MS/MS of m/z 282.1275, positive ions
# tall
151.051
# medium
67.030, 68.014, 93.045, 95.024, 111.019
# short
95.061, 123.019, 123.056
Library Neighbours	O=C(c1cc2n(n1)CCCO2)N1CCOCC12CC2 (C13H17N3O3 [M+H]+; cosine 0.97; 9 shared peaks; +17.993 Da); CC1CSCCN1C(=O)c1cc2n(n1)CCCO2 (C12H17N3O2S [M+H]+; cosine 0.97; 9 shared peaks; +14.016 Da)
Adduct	[M+H]+
Formula	C13H19N3O2S
Rdbe	6
Smiles	CC1CN(C(=O)c2cc3n(n2)CCCO3)CC(C)S1
Instrument	Bruker timsTOF Pro 2
Collision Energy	60 eV
Ccs	162.2
